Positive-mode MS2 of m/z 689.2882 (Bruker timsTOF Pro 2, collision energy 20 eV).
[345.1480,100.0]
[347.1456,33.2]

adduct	[2M+H]+
formula	C18H21ClN4O
